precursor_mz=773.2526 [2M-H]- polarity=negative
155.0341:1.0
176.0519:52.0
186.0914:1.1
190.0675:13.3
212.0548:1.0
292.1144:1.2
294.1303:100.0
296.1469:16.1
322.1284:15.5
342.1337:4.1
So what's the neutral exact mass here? 387.1304. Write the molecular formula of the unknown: C21H22FNO3S. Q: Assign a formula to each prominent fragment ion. 342.1337 C20H21FNOS-, 294.1303 C19H17FNO-, 190.0675 C11H9FNO-, 176.0519 C10H7FNO-. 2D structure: CSCc1cc(C(=O)N2CCC(C(=O)O)(c3ccccc3)CC2)ccc1F. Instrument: Bruker timsTOF Pro 2. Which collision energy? 60 eV. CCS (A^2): 279.0.
